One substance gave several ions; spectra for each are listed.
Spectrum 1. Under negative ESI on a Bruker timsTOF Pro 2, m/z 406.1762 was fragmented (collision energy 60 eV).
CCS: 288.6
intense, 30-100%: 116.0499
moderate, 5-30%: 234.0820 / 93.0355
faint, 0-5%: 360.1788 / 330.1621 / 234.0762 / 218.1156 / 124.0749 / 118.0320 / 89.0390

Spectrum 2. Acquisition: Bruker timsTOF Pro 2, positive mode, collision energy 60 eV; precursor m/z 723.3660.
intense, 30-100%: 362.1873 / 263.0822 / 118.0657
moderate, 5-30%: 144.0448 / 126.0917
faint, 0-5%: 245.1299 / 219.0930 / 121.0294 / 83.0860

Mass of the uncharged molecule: 361.1780 from 406.1762 as [M+HCOO]-, 361.1794 from 723.3660 as [2M+H]+.
Based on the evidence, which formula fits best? C22H23N3O2. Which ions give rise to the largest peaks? from the [M+HCOO]- precursor, 234.0820 C15H10N2O-; 116.0499 C8H6N-; 93.0355 C6H5O-; 89.0390 C7H5-. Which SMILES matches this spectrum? CC1CCN(C(=O)c2ccc(NC(=O)c3cc4ccccn4c3)cc2)CC1.
